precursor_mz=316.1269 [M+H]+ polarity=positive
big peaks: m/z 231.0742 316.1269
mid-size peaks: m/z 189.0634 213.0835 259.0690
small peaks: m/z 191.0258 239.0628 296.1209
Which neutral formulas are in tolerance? C14H16F3N3O2 (+0.5 ppm), C13H27Cl2NOS (+1.8 ppm), C12H21N5OS2 (+2.8 ppm), C9H17ClF3N7 (+3.2 ppm); 24 CHNOPSFCl formulas within 5 ppm. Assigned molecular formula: C14H16F3N3O2. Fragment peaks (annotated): 296.1209 C14H16F2N3O2+, 259.0690 C11H10F3N2O2+, 239.0628 C11H9F2N2O2+, 231.0742 C10H10F3N2O+, 213.0835 C10H11F2N2O+, 189.0634 C8H8F3N2+. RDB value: 7. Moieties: amide; pyridine; morpholine; trifluoromethyl. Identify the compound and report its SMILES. O=C(NC1CC1)C1CN(c2ncccc2C(F)(F)F)CCO1. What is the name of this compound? N-cyclopropyl-4-[3-(trifluoromethyl)pyridin-2-yl]morpholine-2-carboxamide. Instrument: Orbitrap ID-X. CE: NCE 20.
